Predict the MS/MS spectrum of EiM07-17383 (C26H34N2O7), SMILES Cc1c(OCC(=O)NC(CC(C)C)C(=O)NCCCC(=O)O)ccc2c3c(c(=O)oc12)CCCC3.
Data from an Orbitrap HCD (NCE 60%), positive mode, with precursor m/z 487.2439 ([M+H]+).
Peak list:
(42.0337,14); (69.0331,16); (86.0597,47); (86.0960,30); (87.0437,99);
(98.0960,14); (104.0702,39); (149.0593,22); (215.1063,87); (231.1012,31);
(243.1011,100); (356.1855,11)
